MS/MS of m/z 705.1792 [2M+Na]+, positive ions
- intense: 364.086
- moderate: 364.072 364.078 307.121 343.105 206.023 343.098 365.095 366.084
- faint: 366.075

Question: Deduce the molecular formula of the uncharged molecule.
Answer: C16H15N5O2S
Question: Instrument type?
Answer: Bruker timsTOF Pro 2
Question: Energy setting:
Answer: stepped 20/40/60 eV
Question: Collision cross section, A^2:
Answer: 252.2
